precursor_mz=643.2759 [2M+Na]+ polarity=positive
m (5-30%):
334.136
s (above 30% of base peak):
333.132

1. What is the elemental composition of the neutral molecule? C17H18N4O2
2. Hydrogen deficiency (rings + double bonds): 11
3. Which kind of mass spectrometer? Bruker timsTOF Pro 2
4. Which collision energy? 20 eV
5. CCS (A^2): 255.7
